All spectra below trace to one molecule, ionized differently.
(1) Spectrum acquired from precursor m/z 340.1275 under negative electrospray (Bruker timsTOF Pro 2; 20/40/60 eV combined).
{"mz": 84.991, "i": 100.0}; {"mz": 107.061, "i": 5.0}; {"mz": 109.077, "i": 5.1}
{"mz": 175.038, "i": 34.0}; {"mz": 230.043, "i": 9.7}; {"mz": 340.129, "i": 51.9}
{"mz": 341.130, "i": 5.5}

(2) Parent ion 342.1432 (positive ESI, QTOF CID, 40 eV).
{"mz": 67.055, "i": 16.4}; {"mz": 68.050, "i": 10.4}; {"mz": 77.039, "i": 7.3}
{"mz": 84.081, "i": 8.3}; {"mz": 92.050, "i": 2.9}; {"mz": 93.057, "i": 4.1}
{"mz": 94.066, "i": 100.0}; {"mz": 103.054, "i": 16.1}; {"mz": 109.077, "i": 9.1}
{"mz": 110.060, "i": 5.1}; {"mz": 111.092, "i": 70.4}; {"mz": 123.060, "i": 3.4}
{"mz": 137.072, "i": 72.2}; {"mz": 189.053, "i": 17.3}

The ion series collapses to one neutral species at 341.1348 from 340.1275 as [M-H]-, 341.1359 from 342.1432 as [M+H]+.
Question: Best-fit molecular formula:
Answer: C16H18F3N3O2
Question: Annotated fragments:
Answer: from the [M+H]+ precursor, 189.053 C9H8F3O+; 111.092 C6H11N2+; 103.054 C8H7+; 94.066 C6H8N+; 67.055 C5H7+
Question: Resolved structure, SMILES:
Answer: N#CC1CCN(C(=O)NCCc2ccc(OC(F)(F)F)cc2)CC1
